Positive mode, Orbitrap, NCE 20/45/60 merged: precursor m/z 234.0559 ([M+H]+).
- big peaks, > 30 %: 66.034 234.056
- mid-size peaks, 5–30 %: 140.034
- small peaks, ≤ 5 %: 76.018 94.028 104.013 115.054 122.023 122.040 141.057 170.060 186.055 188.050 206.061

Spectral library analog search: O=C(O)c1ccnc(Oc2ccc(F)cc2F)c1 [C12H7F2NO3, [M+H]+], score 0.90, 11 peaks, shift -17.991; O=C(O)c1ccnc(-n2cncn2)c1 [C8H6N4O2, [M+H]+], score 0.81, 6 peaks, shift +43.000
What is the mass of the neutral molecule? 233.0488
Formula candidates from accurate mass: C12H8FNO3 (-0.8 ppm), C8H7N7S (+1.1 ppm), C7H9ClFN5O (+2.8 ppm), C6H9FN5O2P (+3.6 ppm); 10 CHNOPSFCl formulas within 5 ppm
What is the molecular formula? C12H8FNO3
Neutral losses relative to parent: CH2O2 (formic acid (or H2O + CO)) to 188.050
Rings/DBs: 9
Best-matching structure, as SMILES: c1cccc(F)c1Oc1cc(C(=O)O)ccn1
